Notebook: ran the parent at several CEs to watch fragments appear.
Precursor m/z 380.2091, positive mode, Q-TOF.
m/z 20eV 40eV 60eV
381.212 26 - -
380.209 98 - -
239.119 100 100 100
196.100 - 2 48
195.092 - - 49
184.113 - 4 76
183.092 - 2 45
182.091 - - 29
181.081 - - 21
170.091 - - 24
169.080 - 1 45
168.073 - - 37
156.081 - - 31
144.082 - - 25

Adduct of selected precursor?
[M+H]+
Give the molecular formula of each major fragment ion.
239.119 C15H15N2O+; 196.100 C13H12N2+; 195.092 C13H11N2+; 183.092 C12H11N2+; 170.091 C7H12N3O2+
Neutral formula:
C21H25N5O2
Give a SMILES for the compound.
C1CCc2c(C(=O)N(C)CCc3noc(C)n3)nn(-c3ccc(C)cc3C)c21
